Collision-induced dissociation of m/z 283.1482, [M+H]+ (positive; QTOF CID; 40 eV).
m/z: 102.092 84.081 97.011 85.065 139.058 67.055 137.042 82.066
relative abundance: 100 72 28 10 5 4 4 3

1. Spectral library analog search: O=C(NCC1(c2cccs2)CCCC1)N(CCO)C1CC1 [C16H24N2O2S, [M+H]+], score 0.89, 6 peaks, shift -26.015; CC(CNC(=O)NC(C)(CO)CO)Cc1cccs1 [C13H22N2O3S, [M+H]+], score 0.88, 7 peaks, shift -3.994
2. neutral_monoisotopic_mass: 282.1402
3. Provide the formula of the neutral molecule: C14H22N2O2S
4. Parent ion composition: C14H23N2O2S+
5. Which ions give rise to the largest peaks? 139.058 C8H11S+, 137.042 C8H9S+, 102.092 C5H12NO+, 97.011 C5H5S+, 85.065 C5H9O+, 84.081 C5H10N+, 67.055 C5H7+
6. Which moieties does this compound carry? alcohol, urea, pyrrolidine, thiophene
7. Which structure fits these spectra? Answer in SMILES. CC(CNC(=O)N1CCCC1CO)Cc1cccs1
